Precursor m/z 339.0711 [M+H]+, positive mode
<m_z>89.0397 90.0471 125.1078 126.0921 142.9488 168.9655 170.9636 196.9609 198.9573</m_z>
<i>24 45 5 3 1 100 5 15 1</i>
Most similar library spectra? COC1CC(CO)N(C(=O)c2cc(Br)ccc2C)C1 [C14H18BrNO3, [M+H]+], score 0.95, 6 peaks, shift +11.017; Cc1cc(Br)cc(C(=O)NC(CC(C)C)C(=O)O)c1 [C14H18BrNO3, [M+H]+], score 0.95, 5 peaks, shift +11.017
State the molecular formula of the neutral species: C15H19BrN2O2
Top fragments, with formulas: 168.9655 C7H6Br+, 90.0471 C7H6+, 89.0397 C7H5+
Structural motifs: amide, lactam, benzene ring, aryl bromide
Best-matching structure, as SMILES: Cc1c(Br)cccc1C(=O)NC(C)CN1CCCC1=O
MS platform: Bruker timsTOF Pro 2
Collision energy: 60 eV
Collision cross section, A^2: 172.2
